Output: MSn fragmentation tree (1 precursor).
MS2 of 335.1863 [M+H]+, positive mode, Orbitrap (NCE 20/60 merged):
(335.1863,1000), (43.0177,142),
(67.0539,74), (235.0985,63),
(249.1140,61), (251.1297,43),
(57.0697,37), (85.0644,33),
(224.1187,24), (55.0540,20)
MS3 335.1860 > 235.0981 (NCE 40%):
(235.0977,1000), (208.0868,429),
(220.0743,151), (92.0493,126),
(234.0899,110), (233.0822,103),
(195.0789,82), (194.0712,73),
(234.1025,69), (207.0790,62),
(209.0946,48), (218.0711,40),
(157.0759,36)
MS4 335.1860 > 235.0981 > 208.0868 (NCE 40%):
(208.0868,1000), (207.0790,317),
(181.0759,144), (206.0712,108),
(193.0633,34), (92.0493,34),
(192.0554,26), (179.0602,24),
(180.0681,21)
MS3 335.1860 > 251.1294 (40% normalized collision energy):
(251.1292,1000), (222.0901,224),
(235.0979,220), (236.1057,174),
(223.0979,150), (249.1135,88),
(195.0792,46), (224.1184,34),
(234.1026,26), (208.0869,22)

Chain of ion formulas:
C20H23N4O+ -(C6H12O)-> C14H11N4+ -(CHN)-> C13H10N3+
C20H23N4O+ -(C5H8O)-> C15H15N4+
Q: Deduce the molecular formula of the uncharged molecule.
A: C20H22N4O
Q: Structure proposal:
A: n12c(NCC3CCCO3)c(CC)c(C)c(C#N)c1nc1ccccc12
